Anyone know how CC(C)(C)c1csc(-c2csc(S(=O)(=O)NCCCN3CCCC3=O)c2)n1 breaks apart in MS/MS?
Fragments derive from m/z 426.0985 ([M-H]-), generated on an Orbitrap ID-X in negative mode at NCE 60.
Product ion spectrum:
**30-100%** 64.9699; 222.0413
**5-30%** 63.9620; 84.0451; 165.9787; 236.0445
**0-5%** 77.9651; 196.0258
